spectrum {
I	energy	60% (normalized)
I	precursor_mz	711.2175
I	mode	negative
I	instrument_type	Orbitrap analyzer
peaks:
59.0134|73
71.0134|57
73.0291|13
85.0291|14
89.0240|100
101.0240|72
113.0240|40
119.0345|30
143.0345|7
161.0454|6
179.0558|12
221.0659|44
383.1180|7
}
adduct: [M+HCOO]-
neutral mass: 666.2219
precursor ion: C25H43O23-
fragments: 221.0659 C8H13O7-, 101.0240 C4H5O3-, 89.0240 C3H5O3-, 71.0134 C3H3O2-, 59.0134 C2H3O2-
diagnostic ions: 113.0240 = hexuronic-acid or hexose ring fragment; 59.0134 = acetate or sugar cross-ring ion
formula: C24H42O21
rdbe: 4
class: Organooxygen compounds / Carbohydrates and carbohydrate conjugates
np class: Carbohydrates > Saccharides
groups: alcohol, glycoside
smiles: OCC1OC(OCC2OC(OCC3OC(OCC4OC(O)C(O)C(O)C4O)C(O)C(O)C3O)C(O)C(O)C2O)C(O)C(O)C1O
name: Isomaltotetraose
